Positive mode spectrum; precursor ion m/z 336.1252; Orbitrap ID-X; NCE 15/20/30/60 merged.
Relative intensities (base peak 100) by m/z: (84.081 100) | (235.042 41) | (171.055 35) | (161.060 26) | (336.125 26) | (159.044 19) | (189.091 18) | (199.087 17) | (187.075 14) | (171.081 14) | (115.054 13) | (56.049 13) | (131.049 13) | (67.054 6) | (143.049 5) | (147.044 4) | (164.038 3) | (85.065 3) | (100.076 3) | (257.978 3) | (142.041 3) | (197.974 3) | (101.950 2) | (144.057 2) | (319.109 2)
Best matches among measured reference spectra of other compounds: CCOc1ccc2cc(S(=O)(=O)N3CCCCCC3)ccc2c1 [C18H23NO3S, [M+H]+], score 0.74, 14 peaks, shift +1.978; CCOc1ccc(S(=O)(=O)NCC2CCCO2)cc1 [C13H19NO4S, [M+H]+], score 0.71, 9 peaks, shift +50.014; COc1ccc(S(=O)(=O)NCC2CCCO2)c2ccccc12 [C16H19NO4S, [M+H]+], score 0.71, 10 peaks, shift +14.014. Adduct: [M+H]+. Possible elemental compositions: C10H24ClFN3O4P (+0.7 ppm), C12H19ClF5N3 (-2.5 ppm), C20H18ClN3 (-3.0 ppm), C17H21NO4S (-3.6 ppm); 31 CHNOPSFCl formulas within 5 ppm. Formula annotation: C17H21NO4S. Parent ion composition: C17H22NO4S+. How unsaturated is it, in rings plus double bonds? 8. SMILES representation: CCOc1ccc2cc(S(=O)(=O)NCC3CCCO3)ccc2c1.
